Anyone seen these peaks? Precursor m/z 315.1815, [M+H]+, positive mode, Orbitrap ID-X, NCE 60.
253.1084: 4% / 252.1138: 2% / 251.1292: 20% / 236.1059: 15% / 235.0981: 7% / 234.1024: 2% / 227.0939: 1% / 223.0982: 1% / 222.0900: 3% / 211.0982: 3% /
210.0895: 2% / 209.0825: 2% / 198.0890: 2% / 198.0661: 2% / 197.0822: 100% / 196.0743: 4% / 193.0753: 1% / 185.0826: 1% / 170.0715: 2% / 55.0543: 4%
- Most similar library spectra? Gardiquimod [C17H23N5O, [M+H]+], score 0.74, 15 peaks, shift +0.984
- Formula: C17H22N4O2
- Predicted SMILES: CCOCc1nc2c(N)nc3ccccc3c2n1CC(C)(C)O
